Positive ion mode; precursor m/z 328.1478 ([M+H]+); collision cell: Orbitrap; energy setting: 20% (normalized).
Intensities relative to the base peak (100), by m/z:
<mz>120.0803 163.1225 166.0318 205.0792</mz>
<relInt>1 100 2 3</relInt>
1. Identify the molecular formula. C18H21N3OS
2. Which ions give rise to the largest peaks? 205.0792 C11H13N2S+, 163.1225 C10H15N2+
3. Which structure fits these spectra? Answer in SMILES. COc1ccc(NC(=S)N2CCN(c3ccccc3)CC2)cc1
